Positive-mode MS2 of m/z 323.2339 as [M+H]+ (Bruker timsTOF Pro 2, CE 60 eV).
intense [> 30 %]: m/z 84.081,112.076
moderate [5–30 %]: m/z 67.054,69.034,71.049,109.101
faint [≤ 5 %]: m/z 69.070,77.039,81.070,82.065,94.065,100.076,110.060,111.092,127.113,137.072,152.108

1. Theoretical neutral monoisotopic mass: 322.2256
2. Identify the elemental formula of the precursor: C18H31N2O3+
3. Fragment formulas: 112.076 C6H10NO+, 109.101 C8H13+, 84.081 C5H10N+, 81.070 C6H9+, 71.049 C4H7O+, 69.034 C4H5O+, 67.054 C5H7+
4. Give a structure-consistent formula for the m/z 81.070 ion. C6H9+
5. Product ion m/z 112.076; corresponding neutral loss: C12H21NO2
6. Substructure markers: 84.081 = tetrahydropyridinium (piperidine type)
7. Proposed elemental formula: C18H30N2O3
8. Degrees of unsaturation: 5
9. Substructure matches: amide, piperidine
10. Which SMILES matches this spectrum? CC(CCC1CCCO1)NC(=O)C1CCCN(C(=O)C2CC2)C1
